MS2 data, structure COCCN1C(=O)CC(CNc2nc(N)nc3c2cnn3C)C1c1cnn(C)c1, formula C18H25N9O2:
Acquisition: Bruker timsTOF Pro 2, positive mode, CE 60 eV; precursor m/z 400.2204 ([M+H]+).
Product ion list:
strong (over 30%): 121.076 [C7H9N2+], 148.062 [C6H6N5+], 177.089 [C7H9N6+]. medium (5 to 30%): 80.049 [C5H6N+], 94.065 [C6H8N+], 95.061 [C5H7N2+], 119.035 [C5H3N4+], 121.051, 133.076 [C8H9N2+], 135.067 [C6H7N4+]. weak (up to 5%): 123.066, 161.071 [C9H9N2O+].
CCS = 196.4
